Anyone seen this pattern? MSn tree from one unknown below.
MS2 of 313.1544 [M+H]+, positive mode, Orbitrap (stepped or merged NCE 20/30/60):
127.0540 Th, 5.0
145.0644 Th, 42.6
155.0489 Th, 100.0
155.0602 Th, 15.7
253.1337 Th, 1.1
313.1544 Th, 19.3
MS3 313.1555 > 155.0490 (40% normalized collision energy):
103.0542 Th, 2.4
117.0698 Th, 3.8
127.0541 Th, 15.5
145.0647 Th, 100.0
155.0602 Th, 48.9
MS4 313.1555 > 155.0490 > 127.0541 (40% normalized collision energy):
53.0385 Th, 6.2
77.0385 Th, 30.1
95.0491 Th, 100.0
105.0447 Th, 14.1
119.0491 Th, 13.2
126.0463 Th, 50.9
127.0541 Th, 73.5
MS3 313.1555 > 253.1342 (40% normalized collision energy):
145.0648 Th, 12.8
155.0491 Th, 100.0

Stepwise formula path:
C18H21N2O3+ -(C7H14N2O2)-> C11H7O+ -(CO)-> C10H7+
C18H21N2O3+ -(C2H4O2)-> C16H17N2O+
So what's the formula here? C18H20N2O3. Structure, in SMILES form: O=C(O)CCN1CCN(C(=O)c2cccc3ccccc23)CC1.
